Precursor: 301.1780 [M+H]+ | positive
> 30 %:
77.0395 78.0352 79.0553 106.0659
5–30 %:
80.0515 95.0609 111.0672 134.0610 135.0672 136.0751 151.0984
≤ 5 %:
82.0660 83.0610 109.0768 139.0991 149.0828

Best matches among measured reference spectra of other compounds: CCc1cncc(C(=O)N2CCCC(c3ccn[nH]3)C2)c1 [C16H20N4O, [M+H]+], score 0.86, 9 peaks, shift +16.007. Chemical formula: C15H20N6O. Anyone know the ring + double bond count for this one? 9. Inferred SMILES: CCc1cncc(C(=O)N2CCCC2c2nc(N)n(C)n2)c1. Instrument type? Bruker timsTOF Pro 2. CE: 60 eV. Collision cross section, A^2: 178.7.
